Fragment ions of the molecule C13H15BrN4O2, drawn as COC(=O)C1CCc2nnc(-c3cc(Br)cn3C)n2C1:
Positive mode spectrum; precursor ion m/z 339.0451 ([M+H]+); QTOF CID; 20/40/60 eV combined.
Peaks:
199.0980 11 C11H11N4+
201.1144 41 C11H13N4+
227.0934 4 C12H11N4O+
228.1009 4 C12H12N4O+
259.1202 16 C13H15N4O2+
339.0466 100 C13H16BrN4O2+
Collision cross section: 167.9
